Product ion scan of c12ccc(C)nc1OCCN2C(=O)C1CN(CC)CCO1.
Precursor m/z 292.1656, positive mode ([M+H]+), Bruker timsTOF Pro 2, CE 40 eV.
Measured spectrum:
84.081 48 C5H10N+
85.052 2 C4H7NO+
86.097 16 C5H12N+
114.092 100 C6H12NO+
151.087 22 C8H11N2O+
